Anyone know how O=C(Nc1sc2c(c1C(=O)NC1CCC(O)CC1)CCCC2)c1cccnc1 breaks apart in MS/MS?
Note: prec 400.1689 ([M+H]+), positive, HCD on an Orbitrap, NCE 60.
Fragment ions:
m/z	INTENSITY %
78.033	17.3
79.021	2.4
81.070	5.9
96.044	10.0
106.028	100.0
257.038	2.4
285.069	19.8
